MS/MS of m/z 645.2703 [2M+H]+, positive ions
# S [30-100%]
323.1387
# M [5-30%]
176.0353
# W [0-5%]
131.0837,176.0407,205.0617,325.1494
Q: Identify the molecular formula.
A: C19H18N2O3
Q: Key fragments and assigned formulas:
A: 323.1387 C19H19N2O3+; 176.0353 C9H6NO3+
Q: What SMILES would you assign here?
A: CC1Cc2ccccc2CN1C(=O)c1cccc2c1oc(=O)n2C
Q: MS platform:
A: Bruker timsTOF Pro 2
Q: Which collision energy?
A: 20/40/60 eV combined
Q: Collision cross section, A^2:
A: 247.7
